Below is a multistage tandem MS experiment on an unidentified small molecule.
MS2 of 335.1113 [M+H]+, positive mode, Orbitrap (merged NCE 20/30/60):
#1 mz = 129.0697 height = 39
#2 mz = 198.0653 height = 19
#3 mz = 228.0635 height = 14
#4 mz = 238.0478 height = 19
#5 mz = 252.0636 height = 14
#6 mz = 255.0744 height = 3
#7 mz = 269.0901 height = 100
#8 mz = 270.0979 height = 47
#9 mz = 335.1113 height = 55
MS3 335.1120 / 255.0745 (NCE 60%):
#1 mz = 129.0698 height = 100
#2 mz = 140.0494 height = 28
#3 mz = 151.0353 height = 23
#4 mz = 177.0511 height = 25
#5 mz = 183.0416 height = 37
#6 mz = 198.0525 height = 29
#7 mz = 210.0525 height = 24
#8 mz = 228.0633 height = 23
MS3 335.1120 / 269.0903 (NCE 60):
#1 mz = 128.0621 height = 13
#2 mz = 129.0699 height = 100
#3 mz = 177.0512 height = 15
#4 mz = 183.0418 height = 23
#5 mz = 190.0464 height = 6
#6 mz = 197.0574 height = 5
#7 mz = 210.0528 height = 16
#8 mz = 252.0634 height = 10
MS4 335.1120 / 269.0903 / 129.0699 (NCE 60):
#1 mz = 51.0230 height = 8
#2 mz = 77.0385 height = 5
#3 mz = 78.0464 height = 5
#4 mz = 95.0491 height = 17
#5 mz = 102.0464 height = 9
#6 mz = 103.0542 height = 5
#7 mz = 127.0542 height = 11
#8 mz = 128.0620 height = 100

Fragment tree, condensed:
C16H14F3N4O+, minus C4H4N2 gives C12H10F3N2O+
C16H14F3N4O+, minus C3H2N2 gives C13H12F3N2O+
{"formula": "C16H13F3N4O", "smiles": "c1(C)nn(C)c2c1C(c1ccc(C(F)(F)F)cc1)C(C#N)=C(N)O2", "name": "BQU57"}
